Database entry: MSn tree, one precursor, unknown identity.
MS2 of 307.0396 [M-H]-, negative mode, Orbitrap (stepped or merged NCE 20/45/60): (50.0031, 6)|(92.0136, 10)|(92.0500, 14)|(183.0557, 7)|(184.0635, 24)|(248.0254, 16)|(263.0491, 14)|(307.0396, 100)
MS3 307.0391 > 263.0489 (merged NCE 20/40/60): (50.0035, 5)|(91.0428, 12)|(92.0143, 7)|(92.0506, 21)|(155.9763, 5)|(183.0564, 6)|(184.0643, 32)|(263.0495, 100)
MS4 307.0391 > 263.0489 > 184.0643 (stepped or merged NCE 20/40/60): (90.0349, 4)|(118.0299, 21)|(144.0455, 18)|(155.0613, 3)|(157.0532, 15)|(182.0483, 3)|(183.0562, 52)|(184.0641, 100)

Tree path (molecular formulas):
C13H11N2O5S- -(CO2)-> C12H11N2O3S-
FORMULA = C13H12N2O5S
SMILES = COc1ccc(S(=O)(=O)Nc2ccc(C(=O)O)cc2)cn1
